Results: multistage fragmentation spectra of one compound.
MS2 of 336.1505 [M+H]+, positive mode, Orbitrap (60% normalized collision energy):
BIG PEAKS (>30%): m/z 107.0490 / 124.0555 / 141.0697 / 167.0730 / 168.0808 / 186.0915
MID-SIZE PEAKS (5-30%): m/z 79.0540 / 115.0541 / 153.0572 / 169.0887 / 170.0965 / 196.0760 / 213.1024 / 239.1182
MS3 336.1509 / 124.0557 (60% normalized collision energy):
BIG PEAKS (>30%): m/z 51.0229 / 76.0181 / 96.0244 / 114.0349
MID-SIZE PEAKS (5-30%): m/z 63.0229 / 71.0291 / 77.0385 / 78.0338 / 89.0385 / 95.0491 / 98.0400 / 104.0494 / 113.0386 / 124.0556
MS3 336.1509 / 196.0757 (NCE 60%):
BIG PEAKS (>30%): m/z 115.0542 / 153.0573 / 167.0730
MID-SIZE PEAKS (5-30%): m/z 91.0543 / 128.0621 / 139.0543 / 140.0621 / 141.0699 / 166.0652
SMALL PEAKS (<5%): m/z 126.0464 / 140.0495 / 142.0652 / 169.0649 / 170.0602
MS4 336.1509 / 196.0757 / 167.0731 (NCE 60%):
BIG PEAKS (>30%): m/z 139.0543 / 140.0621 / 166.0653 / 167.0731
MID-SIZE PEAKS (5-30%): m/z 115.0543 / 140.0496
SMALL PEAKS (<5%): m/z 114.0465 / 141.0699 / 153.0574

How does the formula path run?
C20H19FN3O+, minus C13H12N2O gives C7H7FN+
C20H19FN3O+, minus C7H9FN2 gives C13H10NO+, minus CHO gives C12H9N+
Question: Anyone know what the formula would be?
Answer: C20H18FN3O
Question: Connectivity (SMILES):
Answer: Cc1cccc(-c2cncc(C(=O)NC(C)c3ncccc3F)c2)c1
